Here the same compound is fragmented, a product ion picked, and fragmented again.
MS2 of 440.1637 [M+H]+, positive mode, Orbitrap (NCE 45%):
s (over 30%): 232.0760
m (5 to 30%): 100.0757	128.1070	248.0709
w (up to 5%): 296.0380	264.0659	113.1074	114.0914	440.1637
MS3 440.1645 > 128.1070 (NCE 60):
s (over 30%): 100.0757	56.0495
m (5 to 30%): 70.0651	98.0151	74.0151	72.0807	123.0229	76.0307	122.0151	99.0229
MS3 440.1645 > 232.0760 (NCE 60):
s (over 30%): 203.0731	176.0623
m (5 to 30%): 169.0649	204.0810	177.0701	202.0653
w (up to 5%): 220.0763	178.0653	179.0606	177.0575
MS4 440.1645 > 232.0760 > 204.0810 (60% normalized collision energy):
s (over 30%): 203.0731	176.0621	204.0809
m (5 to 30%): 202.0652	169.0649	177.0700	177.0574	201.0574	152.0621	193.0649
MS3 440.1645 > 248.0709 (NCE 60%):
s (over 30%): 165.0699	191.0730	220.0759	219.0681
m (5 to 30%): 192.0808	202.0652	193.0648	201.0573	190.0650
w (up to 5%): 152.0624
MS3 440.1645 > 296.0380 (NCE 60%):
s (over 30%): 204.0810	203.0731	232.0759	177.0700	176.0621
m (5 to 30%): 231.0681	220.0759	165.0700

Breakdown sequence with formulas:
C23H26N3O4S+ -(C16H12N2O3S)-> C7H14NO+
C23H26N3O4S+ -(C7H16N2O3S)-> C16H10NO+ -(CO)-> C15H10N+
C23H26N3O4S+ -(C7H16N2O)-> C16H10NO3S+
- Formula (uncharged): C23H25N3O4S
- SMILES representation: O=c1[nH]c2c(c3ccccc13)Cc1cc(S(=O)(=O)NCCCN3CCOCC3)ccc1-2
